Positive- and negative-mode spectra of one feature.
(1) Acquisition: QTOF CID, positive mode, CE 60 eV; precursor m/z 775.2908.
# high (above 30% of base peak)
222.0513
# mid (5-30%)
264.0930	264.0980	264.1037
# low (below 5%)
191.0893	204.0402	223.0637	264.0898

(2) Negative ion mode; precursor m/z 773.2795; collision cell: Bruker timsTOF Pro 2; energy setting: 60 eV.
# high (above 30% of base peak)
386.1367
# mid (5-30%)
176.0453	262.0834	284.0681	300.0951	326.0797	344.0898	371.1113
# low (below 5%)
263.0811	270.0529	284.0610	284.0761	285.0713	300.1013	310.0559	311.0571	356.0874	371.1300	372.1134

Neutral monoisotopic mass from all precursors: 387.1418 from 775.2908 as [2M+H]+; 387.1434 from 773.2795 as [2M-H]-.
Q: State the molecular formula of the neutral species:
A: C19H21N3O6
Q: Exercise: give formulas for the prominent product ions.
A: from the [2M-H]- precursor, 386.1367 C19H20N3O6-, 344.0898 C16H14N3O6-, 284.0681 C14H10N3O4-, 262.0834 C12H12N3O4-, 176.0453 C8H6N3O2-
Q: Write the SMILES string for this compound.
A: COc1cc(C2C(C(=O)OC(C)C)=C(C)Nc3[nH]c(=O)[nH]c(=O)c32)ccc1O
